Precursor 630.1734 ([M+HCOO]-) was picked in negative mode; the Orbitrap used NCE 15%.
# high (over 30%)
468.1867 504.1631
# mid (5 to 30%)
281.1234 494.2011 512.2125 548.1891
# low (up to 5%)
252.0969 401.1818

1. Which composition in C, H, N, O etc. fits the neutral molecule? C25H33Cl2N5O7
2. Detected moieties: lactam; alcohol; benzene ring; pyrrolidine
3. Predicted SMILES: CCC1NC(=O)C2C(Cl)C(Cl)CN2C(=O)C(C(C)O)NC(=O)CC(c2ccccc2)NC(=O)C(CO)NC1=O
4. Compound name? Astin A
